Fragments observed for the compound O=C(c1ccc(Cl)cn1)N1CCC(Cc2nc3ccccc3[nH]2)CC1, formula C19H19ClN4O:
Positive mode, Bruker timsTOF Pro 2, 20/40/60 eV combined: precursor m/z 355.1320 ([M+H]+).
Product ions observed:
major: 111.995,355.132 | moderate: 131.061,132.069,139.990,145.076,199.123,242.129
